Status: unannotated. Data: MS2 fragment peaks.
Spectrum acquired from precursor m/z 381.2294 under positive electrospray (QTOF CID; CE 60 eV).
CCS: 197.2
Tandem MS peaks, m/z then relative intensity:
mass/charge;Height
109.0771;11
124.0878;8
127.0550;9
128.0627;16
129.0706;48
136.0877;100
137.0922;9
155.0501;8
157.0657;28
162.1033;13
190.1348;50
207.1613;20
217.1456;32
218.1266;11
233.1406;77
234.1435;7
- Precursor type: [M+H]+
- What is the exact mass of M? 380.2212
- What's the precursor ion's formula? C22H29N4O2+
- Exercise: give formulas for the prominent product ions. 233.1406 C12H17N4O+; 217.1456 C12H17N4+; 207.1613 C11H19N4+; 190.1348 C11H16N3+; 157.0657 C11H9O+; 136.0877 C7H10N3+; 129.0706 C10H9+; 128.0627 C10H8+
- Peak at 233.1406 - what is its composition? C12H17N4O+
- Seeing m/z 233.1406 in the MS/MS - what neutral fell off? C10H12O
- Anyone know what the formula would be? C22H28N4O2
- double_bond_equivalents: 11
- What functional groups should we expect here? amide, alcohol, benzene ring, piperidine, pyrimidine
- Structural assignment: CCc1cc(N2CCC(NC(=O)C3(O)CCc4ccccc4C3)CC2)ncn1
